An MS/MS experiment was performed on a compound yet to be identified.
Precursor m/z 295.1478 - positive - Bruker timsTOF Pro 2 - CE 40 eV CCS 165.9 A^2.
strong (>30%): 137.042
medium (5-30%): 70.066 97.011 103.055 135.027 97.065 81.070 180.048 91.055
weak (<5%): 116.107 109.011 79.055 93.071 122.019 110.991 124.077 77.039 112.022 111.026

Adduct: [M+H]+
Formula: C15H22N2O2S
Smiles: O=C(NCCC1CCCO1)N1CCCC1c1cccs1
